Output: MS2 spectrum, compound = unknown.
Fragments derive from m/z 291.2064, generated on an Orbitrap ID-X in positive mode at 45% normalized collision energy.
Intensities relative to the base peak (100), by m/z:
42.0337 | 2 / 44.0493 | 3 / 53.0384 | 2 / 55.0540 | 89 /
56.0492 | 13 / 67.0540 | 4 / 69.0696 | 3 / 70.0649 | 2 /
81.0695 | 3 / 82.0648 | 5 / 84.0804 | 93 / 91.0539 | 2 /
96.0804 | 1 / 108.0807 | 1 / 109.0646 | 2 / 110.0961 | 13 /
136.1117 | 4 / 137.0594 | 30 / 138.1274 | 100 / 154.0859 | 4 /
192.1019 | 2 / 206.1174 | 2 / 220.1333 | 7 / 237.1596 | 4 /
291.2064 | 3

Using [M+H]+, the arithmetic 291.2064 - 1.0073 gives 290.1991 Da for M.
Candidates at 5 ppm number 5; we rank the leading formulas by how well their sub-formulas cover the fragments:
C17H26N2O2 -1.0 ppm, 98%
C10H26N8S -3.4 ppm, 90%
C10H23FN8O +4.3 ppm, 87%
C14H27FN2O3 -5.0 ppm, 87%
The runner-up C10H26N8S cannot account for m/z 137.0594, which C17H26N2O2 explains as C8H9O2+.
Fragment-based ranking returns C17H26N2O2; error = -1.0 ppm, RDBE = 6.
Fragment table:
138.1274 C9H16N+, loss of C8H11NO2
137.0594 C8H9O2+, loss of C9H18N2
84.0804 C5H10N+, loss of C12H17NO2; tetrahydropyridinium (piperidine type)
56.0492 C3H6N+, loss of C14H21NO2
55.0540 C4H7+, loss of C13H20N2O2
Structural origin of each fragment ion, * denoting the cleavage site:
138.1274 *C1CCN(CC2CC2)CC1
137.0594 *C(=O)c1occc1C(C)C
55.0540 *CC1CC1
The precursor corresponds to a C17H26N2O2 species with structure CC(C)c1ccoc1C(=O)NC1CCN(CC2CC2)CC1.
